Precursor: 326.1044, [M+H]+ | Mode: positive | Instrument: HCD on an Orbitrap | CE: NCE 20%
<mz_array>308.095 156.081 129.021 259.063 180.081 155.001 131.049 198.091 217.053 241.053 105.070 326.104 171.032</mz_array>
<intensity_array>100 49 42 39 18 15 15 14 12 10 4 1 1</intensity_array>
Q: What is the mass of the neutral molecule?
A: 325.0982
Q: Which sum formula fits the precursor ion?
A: C18H17ClN3O+
Q: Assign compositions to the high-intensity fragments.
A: 308.095 C18H15ClN3+; 156.081 C11H10N+; 129.021 C5H6ClN2+
Q: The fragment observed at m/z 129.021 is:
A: C5H6ClN2+
Q: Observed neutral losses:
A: H2O (water) to 308.095
Q: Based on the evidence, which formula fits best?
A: C18H16ClN3O
Q: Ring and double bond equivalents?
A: 12
Q: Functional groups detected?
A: amide, benzene ring, pyridine, aryl chloride
Q: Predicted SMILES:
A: O=C(CC(c1ccccc1)n1cccc1)Nc1ccc(Cl)cn1
Q: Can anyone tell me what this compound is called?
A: N-(5-chloropyridin-2-yl)-3-phenyl-3-(1H-pyrrol-1-yl)propanamide
